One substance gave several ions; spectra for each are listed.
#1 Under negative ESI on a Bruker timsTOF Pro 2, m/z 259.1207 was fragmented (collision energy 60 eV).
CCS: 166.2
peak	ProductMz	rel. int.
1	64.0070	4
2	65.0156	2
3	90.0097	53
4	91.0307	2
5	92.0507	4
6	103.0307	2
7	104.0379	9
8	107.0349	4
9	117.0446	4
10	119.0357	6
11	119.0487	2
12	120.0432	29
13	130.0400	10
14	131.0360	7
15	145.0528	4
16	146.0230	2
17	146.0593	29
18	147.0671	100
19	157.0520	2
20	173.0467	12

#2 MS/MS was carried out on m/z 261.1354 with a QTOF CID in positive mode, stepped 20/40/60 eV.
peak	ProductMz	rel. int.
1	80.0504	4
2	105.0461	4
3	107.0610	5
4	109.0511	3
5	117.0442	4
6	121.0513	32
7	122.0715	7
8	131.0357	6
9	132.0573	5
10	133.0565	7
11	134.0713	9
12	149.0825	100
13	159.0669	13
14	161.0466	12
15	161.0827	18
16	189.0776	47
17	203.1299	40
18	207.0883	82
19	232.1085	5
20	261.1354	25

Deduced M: 260.1280 from 259.1207 as [M-H]-, 260.1281 from 261.1354 as [M+H]+.
1. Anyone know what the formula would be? C13H16N4O2
2. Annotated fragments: from the [M-H]- precursor, 173.0467 C8H5N4O-, 147.0671 C7H7N4-, 130.0400 C7H4N3-, 104.0379 C6H4N2-, 90.0097 C4N3-
3. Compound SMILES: C1(c2n[nH]c(NC(=O)COCC3CC3)c2C#N)CC1
